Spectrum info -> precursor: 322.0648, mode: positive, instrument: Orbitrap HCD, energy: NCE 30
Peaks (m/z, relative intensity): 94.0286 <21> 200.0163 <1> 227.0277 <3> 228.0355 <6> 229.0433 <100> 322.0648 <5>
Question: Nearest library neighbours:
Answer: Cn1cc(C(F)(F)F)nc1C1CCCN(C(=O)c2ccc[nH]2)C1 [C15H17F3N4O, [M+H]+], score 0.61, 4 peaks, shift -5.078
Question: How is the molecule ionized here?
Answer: [M+H]+
Question: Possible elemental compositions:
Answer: C10H16F4NO2PS (-0.1 ppm), C8H13FN7O2PS (+0.7 ppm), C17H11N3O2S (+1.0 ppm), C15H13FNO4P (+2.8 ppm), C11H14Cl2FN5O (+4.9 ppm); 37 CHNOPSFCl formulas within 5 ppm
Question: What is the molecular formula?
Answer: C17H11N3O2S
Question: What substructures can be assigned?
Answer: benzene ring, furan, thiophene, pyrimidine
Question: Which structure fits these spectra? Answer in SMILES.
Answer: O=c1c2cc(-c3ccccc3)sc2ncn1N=Cc1ccco1
